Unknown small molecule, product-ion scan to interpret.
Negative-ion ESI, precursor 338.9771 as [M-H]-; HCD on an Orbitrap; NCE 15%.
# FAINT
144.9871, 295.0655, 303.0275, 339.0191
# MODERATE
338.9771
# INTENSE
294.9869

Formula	C14H10Cl2N2O2S
Smiles	c1c(Cl)ccc(Cn2nc(C)c3cc(C(=O)O)sc32)c1Cl
